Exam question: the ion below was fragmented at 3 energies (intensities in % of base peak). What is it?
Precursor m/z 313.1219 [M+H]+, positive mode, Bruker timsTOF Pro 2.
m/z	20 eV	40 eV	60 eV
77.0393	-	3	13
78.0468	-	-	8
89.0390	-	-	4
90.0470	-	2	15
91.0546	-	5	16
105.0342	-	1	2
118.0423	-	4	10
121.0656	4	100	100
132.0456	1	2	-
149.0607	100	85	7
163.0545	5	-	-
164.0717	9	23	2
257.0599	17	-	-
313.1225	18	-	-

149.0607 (C9H9O2+) rules the low-energy spectrum, and 121.0656 (C8H9O+) rules the high-energy one.
Question: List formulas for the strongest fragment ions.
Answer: 257.0599 C10H13N2O4S+, 164.0717 C9H10NO2+, 149.0607 C9H9O2+, 121.0656 C8H9O+, 91.0546 C7H7+, 90.0470 C7H6+, 77.0393 C6H5+
Question: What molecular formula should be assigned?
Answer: C14H20N2O4S
Question: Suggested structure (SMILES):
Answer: C1CCC(C)N1S(=O)(=O)NCc1ccc(C(=O)OC)cc1
